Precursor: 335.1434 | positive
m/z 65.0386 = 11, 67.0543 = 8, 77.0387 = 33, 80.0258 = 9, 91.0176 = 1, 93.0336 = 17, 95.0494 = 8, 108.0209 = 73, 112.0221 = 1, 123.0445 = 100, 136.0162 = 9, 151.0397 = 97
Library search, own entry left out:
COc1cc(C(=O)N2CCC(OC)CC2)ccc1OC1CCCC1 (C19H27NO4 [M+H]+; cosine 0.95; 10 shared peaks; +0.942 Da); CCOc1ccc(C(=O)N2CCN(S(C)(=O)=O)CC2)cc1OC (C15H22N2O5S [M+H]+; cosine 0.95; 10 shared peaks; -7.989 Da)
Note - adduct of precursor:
[M+H]+
Candidate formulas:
C17H19F5O (+1.5 ppm), C17H22N2O3S (+3.0 ppm), C11H23N6O2PS (+6.1 ppm); 62 CHNOPSFCl formulas within 10 ppm
Determine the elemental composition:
C17H22N2O3S
Name:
3-methoxy-N-[(4-methyl-1,3-thiazol-2-yl)methyl]-4-(2-methylpropoxy)benzamide
Predicted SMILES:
COc1cc(C(=O)NCc2nc(C)cs2)ccc1OCC(C)C
Instrument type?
Bruker timsTOF Pro 2
CE:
60 eV
Collision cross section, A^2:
189.3
